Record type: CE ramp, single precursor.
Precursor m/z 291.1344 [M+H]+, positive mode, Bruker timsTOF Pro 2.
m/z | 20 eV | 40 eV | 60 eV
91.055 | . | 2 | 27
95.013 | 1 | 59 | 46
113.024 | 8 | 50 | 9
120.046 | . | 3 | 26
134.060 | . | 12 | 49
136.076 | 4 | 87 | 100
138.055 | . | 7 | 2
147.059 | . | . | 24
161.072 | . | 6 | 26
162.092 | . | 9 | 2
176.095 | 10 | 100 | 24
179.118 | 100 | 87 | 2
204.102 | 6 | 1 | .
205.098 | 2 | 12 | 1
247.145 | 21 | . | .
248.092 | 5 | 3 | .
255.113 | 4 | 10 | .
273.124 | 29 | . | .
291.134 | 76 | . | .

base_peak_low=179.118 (C10H15N2O+); base_peak_high=136.076 (C8H10NO+)
Exercise: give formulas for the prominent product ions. 273.124 C15H17N2O3+; 247.145 C14H19N2O2+; 205.098 C11H13N2O2+; 179.118 C10H15N2O+; 176.095 C10H12N2O+; 161.072 C9H9N2O+; 136.076 C8H10NO+; 134.060 C8H8NO+. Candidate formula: C15H18N2O4. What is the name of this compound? 1-[4-(3-hydroxyphenyl)piperazine-1-carbonyl]cyclopropane-1-carboxylic acid. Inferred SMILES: O=C(O)C1(C(=O)N2CCN(c3cccc(O)c3)CC2)CC1.
